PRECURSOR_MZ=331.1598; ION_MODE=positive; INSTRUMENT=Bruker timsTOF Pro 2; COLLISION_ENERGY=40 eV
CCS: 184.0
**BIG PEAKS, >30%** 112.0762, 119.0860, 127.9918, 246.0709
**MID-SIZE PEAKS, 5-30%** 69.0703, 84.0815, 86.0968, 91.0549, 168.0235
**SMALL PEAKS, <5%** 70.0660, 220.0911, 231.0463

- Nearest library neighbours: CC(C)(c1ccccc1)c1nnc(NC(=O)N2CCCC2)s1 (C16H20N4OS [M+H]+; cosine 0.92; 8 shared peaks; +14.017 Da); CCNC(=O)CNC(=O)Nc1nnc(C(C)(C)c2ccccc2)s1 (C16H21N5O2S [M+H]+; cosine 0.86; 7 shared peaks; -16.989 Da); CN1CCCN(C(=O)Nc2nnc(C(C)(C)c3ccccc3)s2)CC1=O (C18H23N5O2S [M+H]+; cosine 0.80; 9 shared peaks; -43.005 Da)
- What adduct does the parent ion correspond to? [M+H]+
- Which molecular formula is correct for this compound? C17H22N4OS
- What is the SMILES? CC1CCCN1C(=O)Nc1nnc(C(C)(C)c2ccccc2)s1
